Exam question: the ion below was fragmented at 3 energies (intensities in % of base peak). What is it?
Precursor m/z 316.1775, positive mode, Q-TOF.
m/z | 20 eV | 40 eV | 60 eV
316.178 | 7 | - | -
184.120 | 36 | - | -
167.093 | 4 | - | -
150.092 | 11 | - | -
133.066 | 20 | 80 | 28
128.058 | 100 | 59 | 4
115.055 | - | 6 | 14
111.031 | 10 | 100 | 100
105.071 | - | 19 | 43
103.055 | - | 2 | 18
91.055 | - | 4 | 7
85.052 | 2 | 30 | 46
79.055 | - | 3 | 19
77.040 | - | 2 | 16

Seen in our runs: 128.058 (C3H6N5O+) tops the low-energy scan, 111.031 (C3H3N4O+) tops the high-energy scan.
Adduct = [M+H]+
Fragments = 184.120 C7H14N5O+; 150.092 C9H12NO+; 133.066 C9H9O+; 128.058 C3H6N5O+; 115.055 C9H7+; 111.031 C3H3N4O+; 105.071 C8H9+; 103.055 C8H7+
Formula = C16H21N5O2
Name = 3-(1-tert-butyl-1H-1,2,4-triazol-3-yl)-1-[(1S,2R)-2-hydroxy-2,3-dihydro-1H-inden-1-yl]urea
Smiles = CC(C)(C)n1cnc(NC(=O)NC2c3ccccc3CC2O)n1
